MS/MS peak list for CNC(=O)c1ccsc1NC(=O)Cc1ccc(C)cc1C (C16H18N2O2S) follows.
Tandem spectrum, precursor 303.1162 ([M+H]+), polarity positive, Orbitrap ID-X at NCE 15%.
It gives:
  119.085 / 0.072 C9H11+
  126.001 / 0.060 C5H4NOS+
  157.043 / 0.284 C6H9N2OS+
  272.074 / 1.000 C15H14NO2S+
  303.115 / 0.027 C16H19N2O2S+
